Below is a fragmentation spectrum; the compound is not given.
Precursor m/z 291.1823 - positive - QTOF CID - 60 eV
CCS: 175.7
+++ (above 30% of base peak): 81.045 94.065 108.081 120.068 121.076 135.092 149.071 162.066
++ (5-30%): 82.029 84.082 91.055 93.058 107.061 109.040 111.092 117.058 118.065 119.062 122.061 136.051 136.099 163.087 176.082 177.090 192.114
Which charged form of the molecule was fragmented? [M+H]+
Molecular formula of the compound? C15H22N4O2
Report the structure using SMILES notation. CC(C)(C)c1ncc(C(=O)N2CC(=O)NCC2(C)C)cn1
